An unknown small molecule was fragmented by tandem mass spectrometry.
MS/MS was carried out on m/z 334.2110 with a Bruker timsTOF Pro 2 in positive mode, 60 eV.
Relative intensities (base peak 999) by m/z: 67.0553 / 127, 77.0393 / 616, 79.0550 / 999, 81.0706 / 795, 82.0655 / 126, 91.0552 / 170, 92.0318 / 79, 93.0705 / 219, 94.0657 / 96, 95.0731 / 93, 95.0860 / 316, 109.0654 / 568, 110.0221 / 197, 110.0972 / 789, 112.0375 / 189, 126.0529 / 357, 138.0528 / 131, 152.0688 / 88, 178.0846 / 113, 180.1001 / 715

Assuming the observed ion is [M+H]+, M is 334.2110 - 1.0073 = 333.2037 Da.
Filtering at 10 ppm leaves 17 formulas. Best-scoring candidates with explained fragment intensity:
C11H24FN9O2 +0.1 ppm, 80%
C12H28N7O2P -1.5 ppm, 80%
C16H26F3N3O +2.8 ppm, 100%
C14H23N9O +3.5 ppm, 99%
C13H27N5O5 +7.5 ppm, 82%
C16H26F3N3O accounts for m/z 92.0318 as C3H4F2N+, something the runner-up C14H23N9O cannot do.
We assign C16H26F3N3O, which fits the MS/MS peaks best (+2.8 ppm; RDBE = 4).
Major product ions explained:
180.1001 C8H13F3N+, loss of C8H14N2O
138.0528 C5H7F3N+, loss of C11H20N2O
126.0529 C4H7F3N+, loss of C12H20N2O
112.0375 C3H5F3N+, loss of C13H22N2O
110.0972 C7H12N+, loss of C9H15F3N2O
110.0221 C3H3F3N+, loss of C13H24N2O
109.0654 C7H9O+, loss of C9H18F3N3
95.0860 C7H11+, loss of C9H16F3N3O
81.0706 C6H9+, loss of C10H18F3N3O
Fragment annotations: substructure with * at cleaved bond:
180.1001 *CC1CCN(CC(F)(F)F)CC1
110.0972 *C1NCC12CCCC2
81.0706 *CC1(*)CCCC1
Here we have N-{[1-(2,2,2-trifluoroethyl)piperidin-4-yl]methyl}-2-azaspiro[3.4]octane-1-carboxamide, C16H26F3N3O, whose SMILES is O=C(NCC1CCN(CC(F)(F)F)CC1)C1NCC12CCCC2.
